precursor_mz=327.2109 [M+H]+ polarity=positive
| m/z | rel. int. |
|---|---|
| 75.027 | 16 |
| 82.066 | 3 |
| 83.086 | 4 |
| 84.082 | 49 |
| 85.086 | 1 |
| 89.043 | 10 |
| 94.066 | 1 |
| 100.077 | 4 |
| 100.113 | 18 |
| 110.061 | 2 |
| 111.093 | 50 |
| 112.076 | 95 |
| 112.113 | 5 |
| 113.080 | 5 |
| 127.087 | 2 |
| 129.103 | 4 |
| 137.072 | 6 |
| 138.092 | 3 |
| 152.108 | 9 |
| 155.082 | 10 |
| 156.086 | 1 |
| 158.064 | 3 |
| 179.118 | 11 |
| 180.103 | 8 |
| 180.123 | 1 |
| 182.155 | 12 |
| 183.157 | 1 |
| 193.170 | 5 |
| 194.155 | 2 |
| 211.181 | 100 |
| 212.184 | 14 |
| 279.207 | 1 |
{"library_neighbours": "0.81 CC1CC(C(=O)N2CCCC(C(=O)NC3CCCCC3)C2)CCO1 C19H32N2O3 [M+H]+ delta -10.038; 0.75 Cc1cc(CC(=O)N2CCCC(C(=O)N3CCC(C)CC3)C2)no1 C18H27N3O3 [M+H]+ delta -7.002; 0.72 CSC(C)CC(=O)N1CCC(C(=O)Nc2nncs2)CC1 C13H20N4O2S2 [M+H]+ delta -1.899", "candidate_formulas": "C17H30N2O2S (+2.5 ppm), C12H28F2N6S (-8.6 ppm), C14H26N6O3 (-9.2 ppm); 25 CHNOPSFCl formulas within 10 ppm", "formula": "C17H30N2O2S", "fragments": "211.181 C12H23N2O+; 112.076 C6H10NO+; 111.093 C6H11N2+", "smiles": "CSC(C)CC(=O)N1CCCC(C(=O)NC2CCCCC2)C1", "instrument": "Bruker timsTOF Pro 2", "collision_energy": "40 eV", "ccs": "180.8"}
